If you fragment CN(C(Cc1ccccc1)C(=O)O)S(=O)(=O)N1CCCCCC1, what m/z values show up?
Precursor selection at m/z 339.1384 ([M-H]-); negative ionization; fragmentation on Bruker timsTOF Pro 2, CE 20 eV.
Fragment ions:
64.9703:2 147.0452:25 162.0593:100 191.0867:21 339.1394:91
